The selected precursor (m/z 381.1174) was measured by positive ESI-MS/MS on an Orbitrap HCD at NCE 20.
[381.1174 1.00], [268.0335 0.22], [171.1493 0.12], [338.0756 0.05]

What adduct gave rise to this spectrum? [M+H]+. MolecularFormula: C18H25BrN2O2. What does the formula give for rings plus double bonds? 7. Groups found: amide, tertiary amine, benzene ring, aryl bromide. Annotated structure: O=C(CCc1ccccc1Br)N1CCCN(C2CCOC2)CC1.
